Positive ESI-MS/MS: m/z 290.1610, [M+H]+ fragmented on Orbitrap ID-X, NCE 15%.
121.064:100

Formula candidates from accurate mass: C14H19N5O2 (-0.5 ppm), C14H27NOS2 (+1.1 ppm), C11H23ClF3N3 (+1.6 ppm), C9H20ClN9 (+2.4 ppm); 8 CHNOPSFCl formulas within 5 ppm
Candidate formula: C14H19N5O2
Ion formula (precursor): C14H20N5O2+
Annotate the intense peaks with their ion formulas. 121.064 C8H9O+
Degree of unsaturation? 8
Which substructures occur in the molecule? methoxy, benzene ring
Structure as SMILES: COc1ccc(Cn2nnnc2N2CCCOCC2)cc1
